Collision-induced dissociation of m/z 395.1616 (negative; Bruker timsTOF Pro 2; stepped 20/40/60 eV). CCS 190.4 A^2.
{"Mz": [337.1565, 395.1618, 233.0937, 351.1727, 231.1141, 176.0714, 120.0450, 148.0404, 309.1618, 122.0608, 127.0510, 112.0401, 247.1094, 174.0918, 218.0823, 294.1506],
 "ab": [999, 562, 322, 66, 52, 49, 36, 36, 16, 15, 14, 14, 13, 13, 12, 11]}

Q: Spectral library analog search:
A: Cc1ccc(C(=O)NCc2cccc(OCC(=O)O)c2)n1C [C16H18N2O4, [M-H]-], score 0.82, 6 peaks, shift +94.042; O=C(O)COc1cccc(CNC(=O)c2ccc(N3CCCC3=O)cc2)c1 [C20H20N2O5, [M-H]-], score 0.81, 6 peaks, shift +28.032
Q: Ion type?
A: [M-H]-
Q: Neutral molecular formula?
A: C22H24N2O5
Q: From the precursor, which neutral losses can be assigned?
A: CO2 (carbon dioxide) to 351.1727
Q: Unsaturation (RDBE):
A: 12
Q: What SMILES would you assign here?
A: Cc1ccc(CN2C(=O)CCC2C(=O)NCc2cccc(OCC(=O)O)c2)cc1
